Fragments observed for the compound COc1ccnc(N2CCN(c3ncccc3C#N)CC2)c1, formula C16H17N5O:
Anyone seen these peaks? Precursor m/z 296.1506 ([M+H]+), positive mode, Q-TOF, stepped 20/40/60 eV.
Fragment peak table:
78.034 (7), 92.050 (3), 93.021 (3), 103.030 (6), 105.045 (6), 108.045 (14), 108.069 (7), 119.061 (9), 120.057 (6), 129.045 (2), 136.064 (3), 146.072 (50), 151.087 (51), 177.103 (4), 296.152 (100)
Ion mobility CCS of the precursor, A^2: 169.2
